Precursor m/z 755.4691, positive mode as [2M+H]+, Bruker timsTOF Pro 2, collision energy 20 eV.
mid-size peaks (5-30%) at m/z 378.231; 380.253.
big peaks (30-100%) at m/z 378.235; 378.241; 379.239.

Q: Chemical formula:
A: C20H31N3O4
Q: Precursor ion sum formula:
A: C40H63N6O8+
